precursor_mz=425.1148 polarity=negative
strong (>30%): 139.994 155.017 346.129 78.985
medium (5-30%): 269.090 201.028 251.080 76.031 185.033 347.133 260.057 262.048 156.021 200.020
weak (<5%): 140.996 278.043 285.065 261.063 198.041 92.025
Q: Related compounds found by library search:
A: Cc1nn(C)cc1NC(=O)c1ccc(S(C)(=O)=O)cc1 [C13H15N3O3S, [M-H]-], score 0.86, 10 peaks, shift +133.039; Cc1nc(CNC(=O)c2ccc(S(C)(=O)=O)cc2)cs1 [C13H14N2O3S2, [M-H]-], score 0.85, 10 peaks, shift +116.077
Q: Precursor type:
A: [M-H]-
Q: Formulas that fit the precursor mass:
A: C26H22N2S2 (-0.9 ppm), C20H21F3N2O3S (-1.0 ppm), C16H24ClF5O5 (-2.7 ppm); 255 CHNOPSFCl formulas within 10 ppm
Q: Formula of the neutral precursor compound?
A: C20H21F3N2O3S
Q: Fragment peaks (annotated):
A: 155.017 C7H7O2S-; 139.994 C6H4O2S-; 78.985 CH3O2S-
Q: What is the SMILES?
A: c1cc(S(C)(=O)=O)ccc1C(=O)Nc1cc(C(F)(F)F)ccc1N1CCCCC1
Q: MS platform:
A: Bruker timsTOF Pro 2
Q: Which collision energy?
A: 60 eV
Q: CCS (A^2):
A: 201.2
